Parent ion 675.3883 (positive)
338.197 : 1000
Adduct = [2M+H]+
Neutral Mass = 337.1903
Formula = C19H23N5O
Precursor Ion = C38H47N10O2+
Instrument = Bruker timsTOF Pro 2
Collision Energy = 20 eV
Ccs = 269.6
